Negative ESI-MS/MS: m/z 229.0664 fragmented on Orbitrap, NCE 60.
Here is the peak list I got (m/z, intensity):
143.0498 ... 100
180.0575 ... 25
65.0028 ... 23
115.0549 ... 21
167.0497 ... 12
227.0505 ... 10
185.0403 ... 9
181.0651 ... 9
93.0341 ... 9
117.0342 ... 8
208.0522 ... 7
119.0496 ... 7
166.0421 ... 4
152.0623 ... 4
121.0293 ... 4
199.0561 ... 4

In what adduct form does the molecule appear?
[M-H]-
Give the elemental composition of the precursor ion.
C14H10FO2-
Interpreted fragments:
181.0651 C13H9O-; 119.0496 C8H7O-; 117.0342 C8H5O-; 93.0341 C6H5O-
Molecular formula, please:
C14H11FO2
Can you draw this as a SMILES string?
c1cc(O)ccc1C=Cc1cc(O)cc(F)c1
